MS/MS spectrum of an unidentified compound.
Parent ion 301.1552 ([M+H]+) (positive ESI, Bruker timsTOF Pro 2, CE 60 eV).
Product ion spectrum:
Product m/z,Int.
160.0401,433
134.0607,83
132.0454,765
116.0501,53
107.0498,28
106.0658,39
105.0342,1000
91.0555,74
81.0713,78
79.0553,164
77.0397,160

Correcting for [M+H]+, the parent compound comes out at 301.1552 - 1.0073 = 300.1479 Da.
Q: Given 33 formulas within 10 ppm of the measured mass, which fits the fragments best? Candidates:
C10H20N8OS -0.5 ppm, 74%
C17H20N2O3 +1.8 ppm, 89%
C11H21N6O2P +5.2 ppm, 82%
C10H17FN8O2 +6.9 ppm, 82%
C15H19F3N2O +9.9 ppm, 82%
Formula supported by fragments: C17H20N2O3, +1.8 ppm, RDBE 9.
How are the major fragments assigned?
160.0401 C9H6NO2+, loss of C8H15NO
134.0607 C8H8NO+, loss of C9H13NO2
132.0454 C8H6NO+, loss of C9H15NO2
116.0501 C8H6N+, loss of C9H15NO3
105.0342 C7H5O+, loss of C10H16N2O2
91.0555 C7H7+, loss of C10H14N2O3
81.0713 C6H9+, loss of C11H12N2O3
79.0553 C6H7+, loss of C11H14N2O3
77.0397 C6H5+, loss of C11H16N2O3; phenyl
Putative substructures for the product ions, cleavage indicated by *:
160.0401 *C(=O)c1cc2cc(O)ccc2[nH]1
134.0607 *c1cc2cc(O)ccc2[nH]1
132.0454 *c1cc2cc(O)ccc2[nH]1
116.0501 *c1ccc2[nH]c(*)cc2c1
Pretty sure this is 5-hydroxy-N-{5-oxaspiro[3.5]nonan-8-yl}-1H-indole-2-carboxamide, C17H20N2O3, SMILES O=C(NC1CCOC2(CCC2)C1)c1cc2cc(O)ccc2[nH]1.
